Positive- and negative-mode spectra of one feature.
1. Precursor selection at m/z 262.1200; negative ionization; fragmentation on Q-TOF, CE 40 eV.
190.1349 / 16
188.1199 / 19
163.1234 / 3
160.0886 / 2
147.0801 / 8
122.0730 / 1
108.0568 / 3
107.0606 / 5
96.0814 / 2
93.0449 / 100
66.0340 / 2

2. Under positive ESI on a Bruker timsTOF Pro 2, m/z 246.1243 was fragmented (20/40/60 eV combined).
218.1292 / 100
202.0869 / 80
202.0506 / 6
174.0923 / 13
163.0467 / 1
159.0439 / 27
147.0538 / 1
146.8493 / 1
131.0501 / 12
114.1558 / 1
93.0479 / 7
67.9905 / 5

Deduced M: 263.1273 from 262.1200 as [M-H]-, 263.1276 from 246.1243 as [M+H-H2O]+.
{"formula": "C13H17N3O3", "fragments": "from the [M+H-H2O]+ precursor, 218.1292 C12H16N3O+, 67.9905 C3O2+", "name": "1-(2-methylpyrimidine-4-carbonyl)azepane-2-carboxylic acid", "smiles": "Cc1nccc(C(=O)N2CCCCCC2C(=O)O)n1"}
